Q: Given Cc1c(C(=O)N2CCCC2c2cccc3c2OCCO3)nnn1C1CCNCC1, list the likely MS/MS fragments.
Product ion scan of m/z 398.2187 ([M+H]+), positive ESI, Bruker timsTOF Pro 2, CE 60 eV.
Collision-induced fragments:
82.065:45 84.081:100 108.081:18 115.054:22 117.070:31 136.075:25 145.065:29 149.060:37 174.067:38 189.091:57 190.089:26
CCS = 197.1
